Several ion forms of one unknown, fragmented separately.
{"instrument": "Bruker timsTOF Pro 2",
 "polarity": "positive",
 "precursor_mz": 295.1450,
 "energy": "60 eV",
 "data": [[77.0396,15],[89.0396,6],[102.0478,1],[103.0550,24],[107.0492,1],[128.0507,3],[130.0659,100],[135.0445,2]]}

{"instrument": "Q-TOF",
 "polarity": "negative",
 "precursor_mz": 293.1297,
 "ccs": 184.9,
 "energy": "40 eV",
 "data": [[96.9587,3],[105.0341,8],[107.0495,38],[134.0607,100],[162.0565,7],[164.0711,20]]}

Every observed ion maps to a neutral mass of 294.1377 from 295.1450 as [M+H]+; 294.1370 from 293.1297 as [M-H]-.
formula	C18H18N2O2
fragments	from the [M-H]- precursor, 164.0711 C9H10NO2-; 162.0565 C9H8NO2-; 134.0607 C8H8NO-; 107.0495 C7H7O-; 105.0341 C7H5O-
name	3-(hydroxymethyl)-N-[(1H-indol-4-yl)methyl]-N-methylbenzamide
smiles	CN(Cc1cccc2[nH]ccc12)C(=O)c1cccc(CO)c1
